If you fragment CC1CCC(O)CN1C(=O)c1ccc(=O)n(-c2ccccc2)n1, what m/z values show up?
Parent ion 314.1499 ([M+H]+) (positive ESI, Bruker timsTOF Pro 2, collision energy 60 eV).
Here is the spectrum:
77.039|94
79.054|8
81.070|6
89.039|10
91.042|2
115.055|100
CCS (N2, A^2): 176.2
